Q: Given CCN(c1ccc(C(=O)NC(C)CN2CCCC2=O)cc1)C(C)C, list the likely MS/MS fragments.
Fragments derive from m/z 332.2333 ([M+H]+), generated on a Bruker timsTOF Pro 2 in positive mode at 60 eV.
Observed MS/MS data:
# over 30%
148.077 [C9H10NO+]
# 5 to 30%
77.040 [C6H5+],91.055,92.051 [C6H6N+],103.055 [C8H7+],120.045 [C7H6NO+],120.082 [C8H10N+],190.124 [C12H16NO+]
